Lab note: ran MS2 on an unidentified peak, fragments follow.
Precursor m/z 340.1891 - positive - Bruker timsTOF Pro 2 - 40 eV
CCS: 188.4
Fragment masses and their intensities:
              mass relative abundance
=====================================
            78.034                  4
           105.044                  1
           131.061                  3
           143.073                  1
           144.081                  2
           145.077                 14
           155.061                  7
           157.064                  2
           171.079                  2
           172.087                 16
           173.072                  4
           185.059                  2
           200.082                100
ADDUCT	[M+H]+
NEUTRAL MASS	339.1808
PRECURSOR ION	C17H22N7O+
FRAGMENTS	200.082 C11H10N3O+; 172.087 C10H10N3+; 155.061 C10H7N2+; 78.034 C5H4N+
FORMULA	C17H21N7O
RDBE	11
GROUPS	amide, pyridine, pyrazole
SMILES	CCc1c(C(=O)NCc2nncn2C(C)C)cnn1-c1ccccn1
